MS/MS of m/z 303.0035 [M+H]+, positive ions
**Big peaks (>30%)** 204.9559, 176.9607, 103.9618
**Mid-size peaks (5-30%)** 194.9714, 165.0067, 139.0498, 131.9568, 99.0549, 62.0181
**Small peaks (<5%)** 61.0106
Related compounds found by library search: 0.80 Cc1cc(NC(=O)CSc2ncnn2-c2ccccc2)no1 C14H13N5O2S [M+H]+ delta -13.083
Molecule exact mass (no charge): 301.9966
Molecular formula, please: C9H10N4O2S3
Annotated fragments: 204.9559 C5H5N2OS3+, 176.9607 C4H5N2S3+, 139.0498 C6H7N2O2+, 99.0549 C4H7N2O+
Inferred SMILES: s1nc(SC)nc1SCC(=O)Nc1cc(C)on1
Any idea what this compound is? Acetamide, N-(5-methyl-3-isoxazolyl)-2-[[3-(methylthio)-1,2,4-thiadiazol-5-yl]thio]-
Which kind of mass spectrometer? Orbitrap ID-X
Which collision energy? 30% (normalized)
